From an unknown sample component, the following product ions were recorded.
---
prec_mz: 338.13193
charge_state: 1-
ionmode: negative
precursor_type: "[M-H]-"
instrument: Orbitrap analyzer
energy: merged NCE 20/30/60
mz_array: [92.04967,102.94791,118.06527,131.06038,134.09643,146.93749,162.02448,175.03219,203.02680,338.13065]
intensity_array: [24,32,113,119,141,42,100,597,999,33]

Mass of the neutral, [M-H]- basis: 338.13193 + 1.0073 = 339.1392 Da
Taking C19H21N3OS from the 28 candidates at 5 ppm (-3.9 ppm error, RDBE 11).
Candidate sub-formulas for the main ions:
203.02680 C10H7N2OS-, loss of C9H13N
175.03219 C9H7N2S-, loss of C10H13NO
162.02448 C8H6N2S-, loss of C11H14NO
134.09643 C9H12N-, loss of C10H8N2OS
131.06038 C8H7N2-, loss of C11H13NOS
118.06527 C8H8N-, loss of C11H12N2OS
Fragments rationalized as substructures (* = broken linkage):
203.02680 *C(=O)CSc1nc2c(C)cccc2[nH]1
175.03219 *CSc1nc2c(C)cccc2[nH]1
162.02448 *Sc1nc2c(C)cccc2[nH]1
134.09643 *N(c1ccccc1)C(C)C
Structure: Cc1cccc2[nH]c(SCC(=O)N(c3ccccc3)C(C)C)nc12 (C19H21N3OS).
